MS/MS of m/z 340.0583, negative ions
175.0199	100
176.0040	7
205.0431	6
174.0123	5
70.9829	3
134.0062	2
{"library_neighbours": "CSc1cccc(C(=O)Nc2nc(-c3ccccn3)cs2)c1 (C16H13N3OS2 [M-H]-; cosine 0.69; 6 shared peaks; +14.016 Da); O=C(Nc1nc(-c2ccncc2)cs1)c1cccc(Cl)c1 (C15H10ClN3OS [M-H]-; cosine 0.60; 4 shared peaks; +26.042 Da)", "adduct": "[M-H]-", "formula": "C17H15N3OS2", "fragments": "174.0123 C8H4N3S-", "smiles": "CCSc1ccc(C(=O)Nc2nc(-c3cccnc3)cs2)cc1", "instrument": "Orbitrap ID-X", "collision_energy": "NCE 60"}
